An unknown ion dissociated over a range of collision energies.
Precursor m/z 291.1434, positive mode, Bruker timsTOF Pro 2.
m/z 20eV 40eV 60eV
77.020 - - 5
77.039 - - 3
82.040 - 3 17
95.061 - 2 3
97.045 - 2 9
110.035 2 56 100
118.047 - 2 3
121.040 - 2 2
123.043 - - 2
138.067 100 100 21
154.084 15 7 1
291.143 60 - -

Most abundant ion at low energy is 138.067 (C6H8N3O+); at high energy it is 110.035 (C4H4N3O+).
{"adduct": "[M+H]+", "fragments": "154.084 C6H11F3N+; 138.067 C6H8N3O+; 110.035 C4H4N3O+; 82.040 C3H4N3+", "formula": "C12H17F3N4O", "smiles": "CCn1cc(NC(=O)N2CCC(C(F)(F)F)CC2)cn1"}
